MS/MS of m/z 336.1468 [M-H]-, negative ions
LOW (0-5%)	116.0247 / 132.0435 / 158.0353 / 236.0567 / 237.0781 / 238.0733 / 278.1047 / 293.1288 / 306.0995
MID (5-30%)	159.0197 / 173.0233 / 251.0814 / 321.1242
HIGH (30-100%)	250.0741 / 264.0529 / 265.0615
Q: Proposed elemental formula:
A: C18H19N5O2
Q: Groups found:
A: lactam, aniline nitrogen, benzene ring, pyrimidine
Q: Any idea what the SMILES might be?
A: CN1C(=O)C(C)(C)COc2ccc(Nc3ncnc4[nH]ccc34)cc21
Q: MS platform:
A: Bruker timsTOF Pro 2
Q: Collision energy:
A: 40 eV
Q: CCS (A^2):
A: 190.3
